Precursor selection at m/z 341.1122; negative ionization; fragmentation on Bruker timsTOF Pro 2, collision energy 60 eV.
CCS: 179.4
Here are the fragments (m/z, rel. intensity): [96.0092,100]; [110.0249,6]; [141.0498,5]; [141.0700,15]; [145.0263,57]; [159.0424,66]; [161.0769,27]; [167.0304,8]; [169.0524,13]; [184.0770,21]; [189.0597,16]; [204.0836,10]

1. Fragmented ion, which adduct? [M-H]-
2. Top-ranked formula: C16H17F3N2O3
3. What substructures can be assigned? amide, imide, benzene ring, trifluoromethyl
4. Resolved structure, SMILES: FC(F)(F)c1cccc(C(C)(C)NC(=O)CC2CC(=O)NC2=O)c1
